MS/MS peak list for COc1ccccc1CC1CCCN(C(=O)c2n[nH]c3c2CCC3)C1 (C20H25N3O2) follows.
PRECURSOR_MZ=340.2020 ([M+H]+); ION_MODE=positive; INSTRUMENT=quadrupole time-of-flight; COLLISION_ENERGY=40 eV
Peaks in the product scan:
peak(91.055, 23) C7H7+
peak(121.066, 89) C8H9O+
peak(135.056, 1000) C7H7N2O+
peak(147.081, 21) C10H11O+
peak(206.155, 278) C13H20NO+
